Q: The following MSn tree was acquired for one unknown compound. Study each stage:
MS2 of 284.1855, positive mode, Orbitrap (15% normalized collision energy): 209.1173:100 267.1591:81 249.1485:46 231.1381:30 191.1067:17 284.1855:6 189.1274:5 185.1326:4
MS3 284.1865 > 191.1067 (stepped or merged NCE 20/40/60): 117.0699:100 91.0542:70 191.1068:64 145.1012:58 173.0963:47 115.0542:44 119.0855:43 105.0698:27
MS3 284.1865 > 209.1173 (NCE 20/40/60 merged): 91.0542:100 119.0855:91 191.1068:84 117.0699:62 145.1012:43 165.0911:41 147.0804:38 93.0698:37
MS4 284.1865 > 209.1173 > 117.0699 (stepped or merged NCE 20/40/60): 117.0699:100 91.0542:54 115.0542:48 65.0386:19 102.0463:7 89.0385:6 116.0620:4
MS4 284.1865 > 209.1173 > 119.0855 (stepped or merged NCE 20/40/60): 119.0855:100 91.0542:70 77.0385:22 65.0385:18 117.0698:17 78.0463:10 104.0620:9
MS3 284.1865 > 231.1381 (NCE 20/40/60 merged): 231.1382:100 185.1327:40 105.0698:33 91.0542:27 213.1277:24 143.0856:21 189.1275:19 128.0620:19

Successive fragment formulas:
C15H26NO4+ -(C3H11NO2)-> C12H15O2+
C15H26NO4+ -(C3H9NO)-> C12H17O3+ -(C3H8O3)-> C9H9+
C15H26NO4+ -(C3H9NO)-> C12H17O3+ -(C3H6O3)-> C9H11+
C15H26NO4+ -(H7NO2)-> C15H19O2+
What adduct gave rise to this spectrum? [M+NH4]+. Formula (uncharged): C15H22O4. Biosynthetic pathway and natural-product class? Terpenoids / Sesquiterpenoids. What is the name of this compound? Cyperanic acid. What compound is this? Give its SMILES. C=C(C(=O)O)C1CCC2(C)CCC(O)C2(C(C)=O)C1.
